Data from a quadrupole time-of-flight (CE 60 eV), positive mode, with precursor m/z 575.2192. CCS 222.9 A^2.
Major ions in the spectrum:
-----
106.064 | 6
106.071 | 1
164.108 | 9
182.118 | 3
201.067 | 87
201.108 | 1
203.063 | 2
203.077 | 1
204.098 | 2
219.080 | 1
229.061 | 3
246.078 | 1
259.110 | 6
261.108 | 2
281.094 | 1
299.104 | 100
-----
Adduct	[2M+Na]+
Formula	C11H20N2O4S
Smiles	CNS(=O)(=O)C1CCCN(C(=O)C2(O)CCC2)C1
